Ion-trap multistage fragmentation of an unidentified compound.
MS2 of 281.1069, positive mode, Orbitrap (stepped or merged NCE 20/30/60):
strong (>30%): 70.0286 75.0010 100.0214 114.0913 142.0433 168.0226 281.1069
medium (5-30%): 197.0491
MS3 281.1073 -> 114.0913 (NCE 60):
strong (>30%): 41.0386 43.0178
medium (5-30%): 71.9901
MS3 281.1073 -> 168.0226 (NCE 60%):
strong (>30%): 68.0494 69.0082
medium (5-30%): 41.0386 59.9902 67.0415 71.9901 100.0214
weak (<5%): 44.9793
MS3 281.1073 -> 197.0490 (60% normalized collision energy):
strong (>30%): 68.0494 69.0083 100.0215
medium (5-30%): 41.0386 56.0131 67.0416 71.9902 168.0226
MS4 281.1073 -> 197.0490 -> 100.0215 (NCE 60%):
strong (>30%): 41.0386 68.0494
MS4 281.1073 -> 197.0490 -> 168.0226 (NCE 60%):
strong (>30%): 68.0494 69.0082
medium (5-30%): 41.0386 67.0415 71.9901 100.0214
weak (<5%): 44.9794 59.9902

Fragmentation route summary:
C12H17N4O2S+ -(C6H5N3OS)-> C6H12NO+
C12H17N4O2S+ -(C6H11NO)-> C6H6N3OS+
C12H17N4O2S+ -(C5H8O)-> C7H9N4OS+ -(CH3N)-> C6H6N3OS+
1. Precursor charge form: [M+H]+
2. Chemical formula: C12H16N4O2S
3. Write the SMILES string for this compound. C1CN(C(=O)Nc2nc(C3CC3)ns2)CC2CC12O
